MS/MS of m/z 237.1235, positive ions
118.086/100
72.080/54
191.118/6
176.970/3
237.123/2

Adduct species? [M+H]+
Which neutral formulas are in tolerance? C12H16N2O3 (+0.6 ppm), C10H18F2N2S (+1.5 ppm), C6H17N6O2P (+4.9 ppm); 5 CHNOPSFCl formulas within 5 ppm
So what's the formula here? C12H16N2O3
Elemental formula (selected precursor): C12H17N2O3+
Which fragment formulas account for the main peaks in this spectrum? 191.118 C11H15N2O+; 118.086 C5H12NO2+; 72.080 C4H10N+
Neutral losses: CH2O2 (formic acid (or H2O + CO)) to 191.118
What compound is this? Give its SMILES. CC(C)C(NC(=O)Nc1ccccc1)C(=O)O
Instrument: Orbitrap ID-X
Energy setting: NCE 15%
